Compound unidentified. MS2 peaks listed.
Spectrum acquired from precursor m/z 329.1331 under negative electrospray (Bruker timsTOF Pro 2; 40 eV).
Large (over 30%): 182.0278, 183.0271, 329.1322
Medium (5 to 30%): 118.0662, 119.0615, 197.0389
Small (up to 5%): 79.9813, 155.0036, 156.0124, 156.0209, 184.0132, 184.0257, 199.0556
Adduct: [M-H]-
Exercise: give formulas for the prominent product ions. 197.0389 C8H9N2O2S-, 182.0278 C8H8NO2S-, 118.0662 C8H8N-
m/z 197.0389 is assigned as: C8H9N2O2S-
Which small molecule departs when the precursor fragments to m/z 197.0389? C10H12
What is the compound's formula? C18H22N2O2S
Unsaturation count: 9
Which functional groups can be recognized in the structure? secondary amine, sulfonamide, benzene ring
Predicted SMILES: c1cccc2c1CCCC2NC(C)c1ccc(S(N)(=O)=O)cc1
Common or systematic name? 4-{1-[(1,2,3,4-tetrahydronaphthalen-1-yl)amino]ethyl}benzene-1-sulfonamide
